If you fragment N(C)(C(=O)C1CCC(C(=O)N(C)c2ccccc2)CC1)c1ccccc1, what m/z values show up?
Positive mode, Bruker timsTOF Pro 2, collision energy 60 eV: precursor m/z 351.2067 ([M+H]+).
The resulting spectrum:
# intense (30-100%)
106.065, 134.061
# moderate (5-30%)
77.039, 79.054, 81.070, 91.054, 93.058, 108.081, 120.081
# faint (0-5%)
93.034, 119.037, 162.092, 182.097, 183.103, 188.144, 198.128
Ion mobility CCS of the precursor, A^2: 191.4
